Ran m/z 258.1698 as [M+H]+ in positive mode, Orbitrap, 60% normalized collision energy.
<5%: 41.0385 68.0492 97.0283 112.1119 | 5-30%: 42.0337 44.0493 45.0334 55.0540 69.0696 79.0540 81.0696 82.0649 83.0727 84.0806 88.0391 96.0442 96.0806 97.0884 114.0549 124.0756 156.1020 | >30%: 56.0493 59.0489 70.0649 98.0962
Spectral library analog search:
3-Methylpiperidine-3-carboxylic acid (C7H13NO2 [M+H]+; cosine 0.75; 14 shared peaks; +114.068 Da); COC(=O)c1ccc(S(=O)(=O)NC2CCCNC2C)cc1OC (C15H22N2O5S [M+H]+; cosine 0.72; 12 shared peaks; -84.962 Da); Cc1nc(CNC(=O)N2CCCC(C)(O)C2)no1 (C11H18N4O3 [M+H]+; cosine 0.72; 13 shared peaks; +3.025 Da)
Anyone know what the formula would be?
C13H23NO4
What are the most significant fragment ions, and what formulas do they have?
98.0962 C6H12N+; 96.0806 C6H10N+; 82.0649 C5H8N+; 81.0696 C6H9+; 70.0649 C4H8N+; 69.0696 C5H9+; 59.0489 C3H7O+; 56.0493 C3H6N+
Functional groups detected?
ester; amide; methoxy; piperidine
Give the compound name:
methyl 2-(3-methoxy-4-methylpiperidine-1-carbonyl)butanoate
Write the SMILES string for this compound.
CCC(C(=O)OC)C(=O)N1CCC(C)C(OC)C1
